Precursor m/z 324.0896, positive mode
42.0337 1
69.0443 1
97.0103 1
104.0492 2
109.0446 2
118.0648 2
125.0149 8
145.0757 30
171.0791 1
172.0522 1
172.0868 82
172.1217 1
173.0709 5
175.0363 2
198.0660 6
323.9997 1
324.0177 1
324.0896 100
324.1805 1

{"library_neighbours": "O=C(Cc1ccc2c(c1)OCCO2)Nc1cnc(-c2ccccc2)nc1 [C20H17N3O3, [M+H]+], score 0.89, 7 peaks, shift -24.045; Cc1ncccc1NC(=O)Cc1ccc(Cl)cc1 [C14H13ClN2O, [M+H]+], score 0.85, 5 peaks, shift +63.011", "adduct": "[M+H]+", "formula": "C18H14ClN3O", "precursor_ion": "C18H15ClN3O+", "smiles": "O=C(Cc1ccc(Cl)cc1)Nc1cnc(-c2ccccc2)nc1", "instrument": "Orbitrap ID-X", "collision_energy": "merged NCE 20/45/60"}
